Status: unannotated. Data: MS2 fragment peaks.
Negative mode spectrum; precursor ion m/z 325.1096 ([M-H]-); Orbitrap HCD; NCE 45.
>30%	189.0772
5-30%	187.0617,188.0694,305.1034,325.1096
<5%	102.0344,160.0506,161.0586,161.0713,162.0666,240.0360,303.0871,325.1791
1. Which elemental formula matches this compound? C17H15FN4O2
2. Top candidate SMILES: O=C(Cc1ccccc1F)N1CCc2c(nc3cc[nH]n3c2=O)C1
